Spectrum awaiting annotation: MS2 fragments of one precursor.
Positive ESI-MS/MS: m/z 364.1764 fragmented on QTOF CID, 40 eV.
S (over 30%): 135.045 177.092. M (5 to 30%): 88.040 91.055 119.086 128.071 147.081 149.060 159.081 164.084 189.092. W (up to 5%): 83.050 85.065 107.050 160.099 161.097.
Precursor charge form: [M+H]+
Fragment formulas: 189.092 C12H13O2+; 177.092 C11H13O2+; 149.060 C9H9O2+; 147.081 C10H11O+; 135.045 C8H7O2+
Annotation, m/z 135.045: C8H7O2+
Anything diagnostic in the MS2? 91.055 = benzyl/tropylium
So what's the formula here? C19H25NO6
Molecular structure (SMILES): CC1(C)Cc2cccc(OCC(=O)N(CC(=O)O)C3CCOCC3)c2O1
